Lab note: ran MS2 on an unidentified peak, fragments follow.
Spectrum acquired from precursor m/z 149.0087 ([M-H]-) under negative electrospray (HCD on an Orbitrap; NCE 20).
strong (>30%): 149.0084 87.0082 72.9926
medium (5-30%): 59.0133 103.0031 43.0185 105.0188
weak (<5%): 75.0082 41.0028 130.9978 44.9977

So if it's [M-H]-, the molecule itself is 149.0087 + 1.0073 = 150.0160 Da.
At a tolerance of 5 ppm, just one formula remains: C4H6O6, with -3.1 ppm error and an RDBE of 2.
Explained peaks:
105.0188 C3H5O4-, loss of carbon dioxide (CO2)
103.0031 C3H3O4-, loss of formic acid (or H2O + CO) (CH2O2)
87.0082 C3H3O3-, loss of CH2O3
75.0082 C2H3O3-, loss of C2H2O3
72.9926 C2HO3-, loss of C2H4O3
59.0133 C2H3O2-, loss of C2H2O4; acetate or sugar cross-ring ion
43.0185 C2H3O-, loss of C2H2O5
Biosynthetic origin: Fatty acids; Fatty Acids and Conjugates
Source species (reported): Punica granatum, Vitis vinifera, among others
Conclusion: Tartaric acid, C4H6O6, O=C(O)C(O)C(O)C(=O)O.
